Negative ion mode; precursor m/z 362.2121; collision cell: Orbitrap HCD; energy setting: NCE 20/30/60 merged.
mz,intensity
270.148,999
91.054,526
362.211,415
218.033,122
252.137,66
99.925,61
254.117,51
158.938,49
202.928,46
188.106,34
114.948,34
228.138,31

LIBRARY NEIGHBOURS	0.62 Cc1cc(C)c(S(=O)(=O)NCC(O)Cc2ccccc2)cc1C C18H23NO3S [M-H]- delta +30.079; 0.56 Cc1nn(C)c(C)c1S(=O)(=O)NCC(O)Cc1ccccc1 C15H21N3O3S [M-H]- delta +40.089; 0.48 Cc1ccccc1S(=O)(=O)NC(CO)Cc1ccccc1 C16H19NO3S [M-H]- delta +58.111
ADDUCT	[M-H]-
FORMULA	C24H29NO2
SMILES	CC1(C)CC(=O)C2=C(C1)NC1=C(C(=O)CC(C)(C)C1)C2Cc1ccccc1
